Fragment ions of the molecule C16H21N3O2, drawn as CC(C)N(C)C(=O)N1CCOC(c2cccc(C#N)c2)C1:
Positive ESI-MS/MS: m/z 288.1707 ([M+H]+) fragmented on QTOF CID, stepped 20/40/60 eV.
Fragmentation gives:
70.0291 | 223 / 72.0448 | 134 / 100.0759 | 795 / 116.0498 | 153 / 117.0575 | 97 / 118.0651 | 119 / 128.0499 | 137 / 130.0653 | 79 / 143.0617 | 78 / 145.0763 | 81 / 146.0603 | 335 / 171.0920 | 148 / 189.1025 | 466 / 215.0820 | 548 / 246.1242 | 246 / 288.1711 | 1000
